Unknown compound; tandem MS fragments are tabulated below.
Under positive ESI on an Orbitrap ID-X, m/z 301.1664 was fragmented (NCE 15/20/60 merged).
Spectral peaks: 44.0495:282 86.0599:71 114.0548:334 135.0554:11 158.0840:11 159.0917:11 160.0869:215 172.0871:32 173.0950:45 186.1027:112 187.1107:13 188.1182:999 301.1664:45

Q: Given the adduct [M+H]+, what is the neutral mass? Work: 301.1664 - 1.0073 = 300.1591 Da.
Against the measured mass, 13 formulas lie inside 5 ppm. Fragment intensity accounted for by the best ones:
C16H20N4O2 +1.7 ppm, 100%
C13H21FN4O3 -2.1 ppm, 33%
C14H25N2O3P -3.9 ppm, 33%
Of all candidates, C16H20N4O2 explains the product ions best (+1.7 ppm, RDBE 9).
Main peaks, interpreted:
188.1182 C11H14N3+, loss of C5H7NO2
186.1027 C11H12N3+, loss of C5H9NO2
160.0869 C9H10N3+, loss of C7H11NO2
114.0548 C5H8NO2+, loss of C11H13N3
44.0495 C2H6N+, loss of C14H15N3O2
The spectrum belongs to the C16H20N4O2 compound CC(=O)N(C)CC(=O)N1CCCc2c1ccc1c2ncn1C.
